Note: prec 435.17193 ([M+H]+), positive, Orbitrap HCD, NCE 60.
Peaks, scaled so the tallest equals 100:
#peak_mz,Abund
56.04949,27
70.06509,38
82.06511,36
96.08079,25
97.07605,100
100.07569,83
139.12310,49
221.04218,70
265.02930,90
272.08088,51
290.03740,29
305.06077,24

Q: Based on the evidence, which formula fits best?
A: C23H25F3N2OS
Q: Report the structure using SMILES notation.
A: OCCN1CCN(CCC=C2c3ccccc3Sc3ccc(C(F)(F)F)cc32)CC1
Q: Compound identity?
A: Flupenthixol
